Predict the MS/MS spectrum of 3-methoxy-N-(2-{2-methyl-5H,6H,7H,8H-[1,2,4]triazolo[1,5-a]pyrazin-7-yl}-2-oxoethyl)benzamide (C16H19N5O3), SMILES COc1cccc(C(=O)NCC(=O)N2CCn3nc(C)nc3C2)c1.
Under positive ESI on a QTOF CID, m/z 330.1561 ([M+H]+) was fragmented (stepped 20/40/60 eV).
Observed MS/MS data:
77.0395 / 18
92.0265 / 12
107.0499 / 32
135.0450 / 100
139.0986 / 45
164.0716 / 7
192.0664 / 19
330.1566 / 17
